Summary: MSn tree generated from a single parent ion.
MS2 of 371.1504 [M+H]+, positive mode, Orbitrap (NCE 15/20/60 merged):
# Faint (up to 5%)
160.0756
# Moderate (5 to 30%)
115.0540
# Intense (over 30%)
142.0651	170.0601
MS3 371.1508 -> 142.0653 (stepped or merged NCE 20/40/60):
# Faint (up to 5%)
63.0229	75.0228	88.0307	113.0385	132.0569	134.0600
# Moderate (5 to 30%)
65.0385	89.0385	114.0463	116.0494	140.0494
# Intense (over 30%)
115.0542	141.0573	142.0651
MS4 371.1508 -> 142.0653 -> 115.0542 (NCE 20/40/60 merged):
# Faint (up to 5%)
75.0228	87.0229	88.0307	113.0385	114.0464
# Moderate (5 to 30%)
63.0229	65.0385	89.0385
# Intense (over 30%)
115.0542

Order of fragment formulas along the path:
C22H19N4O2+ -(C12H11N3O2)-> C10H8N+ -(CHN)-> C9H7+
Formula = C22H18N4O2
Smiles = Cn1nc(-c2ccccc2NC(=O)c2ccc(-n3cccc3)cc2)ccc1=O
